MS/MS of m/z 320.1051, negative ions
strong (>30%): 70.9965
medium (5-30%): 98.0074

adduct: [M-H]-
candidate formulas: C13H18F3N3OS (+0.3 ppm), C10H17ClFN7O2 (+2.3 ppm), C17H20ClNO3 (-2.5 ppm), C11H12FN9O2 (+8.0 ppm), C15H16F5NO (-8.8 ppm); 51 CHNOPSFCl formulas within 10 ppm
formula: C13H18F3N3OS
precursor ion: C13H17F3N3OS-
fragments: 98.0074 C4H4NS-
name: 4-methyl-N-{[1-(2,2,2-trifluoroethyl)piperidin-4-yl]methyl}-1,3-thiazole-5-carboxamide
smiles: c1(C(=O)NCC2CCN(CC(F)(F)F)CC2)scnc1C
instrument: Bruker timsTOF Pro 2
collision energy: 60 eV
ccs: 174.8
